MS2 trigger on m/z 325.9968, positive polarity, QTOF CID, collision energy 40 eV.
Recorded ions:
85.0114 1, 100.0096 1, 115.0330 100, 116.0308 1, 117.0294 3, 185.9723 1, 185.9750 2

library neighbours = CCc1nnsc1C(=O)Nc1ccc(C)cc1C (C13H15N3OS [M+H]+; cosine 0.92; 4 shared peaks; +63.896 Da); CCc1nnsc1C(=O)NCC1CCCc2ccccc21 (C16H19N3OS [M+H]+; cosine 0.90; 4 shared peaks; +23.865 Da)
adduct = [M+H]+
formula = C12H12BrN3OS
fragments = 115.0330 C4H7N2S+
smiles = c1(C)cc(NC(=O)c2snnc2CC)ccc1Br
